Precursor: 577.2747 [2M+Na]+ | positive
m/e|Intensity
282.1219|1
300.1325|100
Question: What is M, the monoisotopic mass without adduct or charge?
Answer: 277.1426
Question: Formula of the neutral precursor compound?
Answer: C14H19N3O3
Question: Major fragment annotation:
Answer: 300.1325 C14H19N3NaO3+
Question: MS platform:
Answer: Bruker timsTOF Pro 2
Question: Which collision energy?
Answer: 60 eV
Question: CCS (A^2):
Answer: 231.4
